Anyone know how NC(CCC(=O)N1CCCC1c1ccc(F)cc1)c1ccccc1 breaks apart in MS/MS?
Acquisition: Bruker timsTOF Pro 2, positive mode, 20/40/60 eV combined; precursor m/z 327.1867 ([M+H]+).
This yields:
x: [310.1605, 149.0764, 109.0449, 117.0701, 91.0543, 115.0541, 166.1031, 134.0526]
RelativeIntensity: [999, 592, 521, 285, 157, 118, 89, 75]
assignment: ["C20H21FNO+", "C10H10F+", "C7H6F+", "C9H9+", "C7H7+", "C9H7+", "C10H13FN+", "C9H7F+"]
CCS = 179.7
